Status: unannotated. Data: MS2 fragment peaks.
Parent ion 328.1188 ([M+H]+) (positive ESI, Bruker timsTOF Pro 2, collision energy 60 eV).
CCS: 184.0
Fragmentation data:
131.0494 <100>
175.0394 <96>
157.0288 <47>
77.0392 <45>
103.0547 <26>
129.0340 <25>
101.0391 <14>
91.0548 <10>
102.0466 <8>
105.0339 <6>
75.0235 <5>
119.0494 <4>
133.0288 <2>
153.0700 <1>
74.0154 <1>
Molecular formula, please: C18H17NO5. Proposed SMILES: c1ccc(C2CN(Cc3ccc4oc(C(=O)O)cc4c3)CCO2)o1.
